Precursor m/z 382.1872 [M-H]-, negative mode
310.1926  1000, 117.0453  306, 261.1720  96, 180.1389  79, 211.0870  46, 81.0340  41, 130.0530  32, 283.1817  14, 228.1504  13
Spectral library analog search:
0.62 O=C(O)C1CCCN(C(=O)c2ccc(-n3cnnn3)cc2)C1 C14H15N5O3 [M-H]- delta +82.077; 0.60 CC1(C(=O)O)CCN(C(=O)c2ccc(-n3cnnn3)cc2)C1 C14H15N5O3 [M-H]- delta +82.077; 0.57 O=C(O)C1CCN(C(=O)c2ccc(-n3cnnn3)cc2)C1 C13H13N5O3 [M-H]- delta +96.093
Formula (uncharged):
C20H25N5O3
Main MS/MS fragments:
261.1720 C14H21N4O-, 180.1389 C11H18NO-, 117.0453 C7H5N2-, 81.0340 C5H5O-
Proposed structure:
C1CC1C(Cc1cn(-c2cncc(C(=O)O)c2)nn1)C(=O)N1CCCC(C)C1
MS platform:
Orbitrap ID-X
Energy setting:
30% (normalized)
